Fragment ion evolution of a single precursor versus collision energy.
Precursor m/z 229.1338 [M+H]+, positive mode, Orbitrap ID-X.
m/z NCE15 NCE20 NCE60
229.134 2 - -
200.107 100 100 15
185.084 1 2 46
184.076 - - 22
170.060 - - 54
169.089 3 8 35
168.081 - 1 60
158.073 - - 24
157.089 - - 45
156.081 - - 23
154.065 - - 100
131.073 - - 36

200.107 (C13H14NO+) rules the low-energy spectrum, and 154.065 (C11H8N+) rules the high-energy one.
Fragments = 200.107 C13H14NO+, 185.084 C12H11NO+, 184.076 C12H10NO+, 170.060 C11H8NO+, 169.089 C12H11N+, 168.081 C12H10N+, 157.089 C11H11N+, 156.081 C11H10N+
Formula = C14H16N2O
Smiles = COc1ccc2[nH]cc(C3=CCNCC3)c2c1
